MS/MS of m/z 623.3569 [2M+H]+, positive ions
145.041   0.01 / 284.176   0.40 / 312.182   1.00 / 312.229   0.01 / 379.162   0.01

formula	C17H21N5O
groups	amide, benzene ring, pyrrolidine
name	2-methyl-1-[3-(1H-1,2,3,4-tetrazol-1-yl)benzoyl]-octahydro-1H-indole
smiles	c1ccc(C(=O)N2C(C)CC3CCCCC32)cc1-n1cnnn1
instrument	Bruker timsTOF Pro 2
collision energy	20 eV
ccs	246.3
